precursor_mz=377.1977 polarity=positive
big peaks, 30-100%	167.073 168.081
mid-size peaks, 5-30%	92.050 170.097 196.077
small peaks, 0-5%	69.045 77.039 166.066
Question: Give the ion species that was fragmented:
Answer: [M+H]+
Question: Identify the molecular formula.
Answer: C22H24N4O2
Question: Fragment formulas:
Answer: 168.081 C12H10N+, 167.073 C12H9N+, 92.050 C6H6N+
Question: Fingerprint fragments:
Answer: 77.039 = phenyl
Question: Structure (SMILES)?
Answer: O=C(NC1CC(Cn2ccnc2)CC1O)c1cccc(Nc2ccccc2)c1
Question: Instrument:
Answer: Bruker timsTOF Pro 2
Question: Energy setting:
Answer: 60 eV
Question: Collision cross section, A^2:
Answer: 205.0
